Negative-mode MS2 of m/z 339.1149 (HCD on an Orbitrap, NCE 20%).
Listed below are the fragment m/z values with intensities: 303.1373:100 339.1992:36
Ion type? [M+Cl]-
Which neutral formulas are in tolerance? C13H24N2O4S (-0.6 ppm), C13H21F5O2 (-2.2 ppm), C14H25FN2S2 (+3.9 ppm), C14H20N6S (-5.0 ppm); 13 CHNOPSFCl formulas within 5 ppm
Which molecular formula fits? C13H24N2O4S
IHD? 3
Present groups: amide; methoxy; sulfonamide; pyrrolidine
Resolved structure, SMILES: COCC1(C(=O)N2CC(C)C(CS(N)(=O)=O)C2)CCC1
